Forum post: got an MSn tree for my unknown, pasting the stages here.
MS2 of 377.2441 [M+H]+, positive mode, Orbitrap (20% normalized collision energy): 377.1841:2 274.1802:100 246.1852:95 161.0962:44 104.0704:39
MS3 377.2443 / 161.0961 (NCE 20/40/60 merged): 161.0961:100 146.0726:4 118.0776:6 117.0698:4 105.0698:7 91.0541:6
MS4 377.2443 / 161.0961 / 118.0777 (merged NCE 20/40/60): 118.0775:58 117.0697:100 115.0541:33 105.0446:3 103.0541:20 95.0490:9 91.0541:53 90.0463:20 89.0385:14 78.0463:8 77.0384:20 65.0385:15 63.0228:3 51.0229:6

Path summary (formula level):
C21H33N2O4+, minus C10H20N2O3 gives C11H13O+, minus C2H3O gives C9H10+
{"formula": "C21H32N2O4", "smiles": "COC(=O)CCNC(=O)C(CC(C)C)NC(=O)c1ccc(C(C)(C)C)cc1"}
